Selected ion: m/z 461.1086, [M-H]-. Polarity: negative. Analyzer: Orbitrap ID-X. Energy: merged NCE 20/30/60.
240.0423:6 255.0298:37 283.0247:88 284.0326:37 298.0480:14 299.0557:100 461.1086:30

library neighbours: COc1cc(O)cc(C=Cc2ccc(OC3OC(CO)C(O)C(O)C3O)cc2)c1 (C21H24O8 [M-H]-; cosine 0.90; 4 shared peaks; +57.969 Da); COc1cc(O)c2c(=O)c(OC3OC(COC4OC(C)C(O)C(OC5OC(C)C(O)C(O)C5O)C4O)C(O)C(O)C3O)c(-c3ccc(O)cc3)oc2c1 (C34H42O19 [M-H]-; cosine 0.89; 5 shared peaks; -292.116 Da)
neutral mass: 462.1162
candidate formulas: C22H22O11 (-0.7 ppm), C19H25ClF5O3P (+1.9 ppm), C21H20F2N4O4S (-3.2 ppm), C19H23ClN8S2 (-3.6 ppm); 181 CHNOPSFCl formulas within 5 ppm
formula: C22H22O11
class: Isoflavonoids
name: Tectoridin
smiles: COc1c(OC2OC(CO)C(O)C(O)C2O)cc2occ(-c3ccc(O)cc3)c(=O)c2c1O
reported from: Iris domestica, Iris tectorum, among others
